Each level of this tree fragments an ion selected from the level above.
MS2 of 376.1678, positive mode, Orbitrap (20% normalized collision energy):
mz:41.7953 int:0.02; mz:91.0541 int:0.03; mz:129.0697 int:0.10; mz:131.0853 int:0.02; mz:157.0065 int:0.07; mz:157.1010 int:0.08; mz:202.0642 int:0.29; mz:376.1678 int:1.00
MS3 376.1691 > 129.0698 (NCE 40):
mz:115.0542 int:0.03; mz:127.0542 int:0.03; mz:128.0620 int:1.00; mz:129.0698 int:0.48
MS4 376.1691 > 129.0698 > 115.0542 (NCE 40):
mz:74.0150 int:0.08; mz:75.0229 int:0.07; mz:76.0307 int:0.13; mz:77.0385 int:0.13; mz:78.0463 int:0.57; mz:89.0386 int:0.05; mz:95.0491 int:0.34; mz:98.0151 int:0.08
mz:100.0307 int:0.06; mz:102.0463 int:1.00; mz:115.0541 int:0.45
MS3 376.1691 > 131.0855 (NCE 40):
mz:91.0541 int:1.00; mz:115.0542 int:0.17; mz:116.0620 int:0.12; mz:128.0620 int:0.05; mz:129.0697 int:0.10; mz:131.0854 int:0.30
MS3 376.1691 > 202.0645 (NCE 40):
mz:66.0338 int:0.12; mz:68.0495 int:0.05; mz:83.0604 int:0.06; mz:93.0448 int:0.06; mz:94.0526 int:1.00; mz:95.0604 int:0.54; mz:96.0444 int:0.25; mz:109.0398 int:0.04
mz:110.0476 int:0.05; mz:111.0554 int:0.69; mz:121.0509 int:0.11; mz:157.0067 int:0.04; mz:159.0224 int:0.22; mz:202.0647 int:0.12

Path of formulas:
C19H26N3O3S+ -(C9H17N3O3S)-> C10H9+ -(CH2)-> C9H7+
C19H26N3O3S+ -(C9H15N3O3S)-> C10H11+
C19H26N3O3S+ -(C12H14O)-> C7H12N3O2S+
ADDUCT	[M+H]+
FORMULA	C19H25N3O3S
SMILES	CN(C)S(=O)(=O)c1ccc(NCC2(c3ccccc3)CCOCC2)nc1
